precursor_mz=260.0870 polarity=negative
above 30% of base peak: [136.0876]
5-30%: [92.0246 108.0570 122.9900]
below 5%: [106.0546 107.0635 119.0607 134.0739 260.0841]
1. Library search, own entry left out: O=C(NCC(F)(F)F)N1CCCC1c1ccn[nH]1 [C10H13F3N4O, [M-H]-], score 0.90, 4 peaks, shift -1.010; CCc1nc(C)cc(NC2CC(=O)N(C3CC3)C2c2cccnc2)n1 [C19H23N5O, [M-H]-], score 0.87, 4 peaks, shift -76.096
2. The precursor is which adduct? [M-H]-
3. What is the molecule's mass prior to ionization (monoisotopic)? 261.0936
4. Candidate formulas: C13H15N3OS (+2.7 ppm), C11H20NO2PS (-3.7 ppm), C11H17FNO3P (+4.9 ppm), C8H15F4N3S (+7.6 ppm), C15H13F2NO (-8.6 ppm); 23 CHNOPSFCl formulas within 10 ppm
5. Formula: C13H15N3OS
6. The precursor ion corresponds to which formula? C13H14N3OS-
7. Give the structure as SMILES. O=C(Cc1cccs1)N1CCCC1c1ncc[nH]1
8. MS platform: Bruker timsTOF Pro 2
9. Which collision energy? stepped 20/40/60 eV
10. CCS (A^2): 159.3
